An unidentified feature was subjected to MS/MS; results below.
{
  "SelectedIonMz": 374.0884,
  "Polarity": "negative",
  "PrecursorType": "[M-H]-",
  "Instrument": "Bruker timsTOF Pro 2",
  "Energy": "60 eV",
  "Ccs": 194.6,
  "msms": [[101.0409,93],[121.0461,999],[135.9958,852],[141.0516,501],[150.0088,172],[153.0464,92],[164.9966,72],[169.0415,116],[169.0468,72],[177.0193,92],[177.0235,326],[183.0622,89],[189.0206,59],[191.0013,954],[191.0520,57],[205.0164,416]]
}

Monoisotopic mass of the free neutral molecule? 375.0950. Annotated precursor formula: C19H15ClF2N3O-. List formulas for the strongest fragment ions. 205.0164 C10H6ClN2O-; 189.0206 C10H6ClN2-; 169.0468 C9H7F2O-; 141.0516 C8H7F2-; 121.0461 C8H6F-. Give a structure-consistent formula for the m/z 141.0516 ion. C8H7F2-. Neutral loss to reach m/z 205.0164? C9H9F2N. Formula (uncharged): C19H16ClF2N3O. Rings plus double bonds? 12. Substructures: amide, benzene ring, pyrazole, aryl chloride. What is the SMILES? c1(C(C)(F)F)ccc(C(=O)Nc2cnn(-c3ccc(Cl)cc3)c2C)cc1.
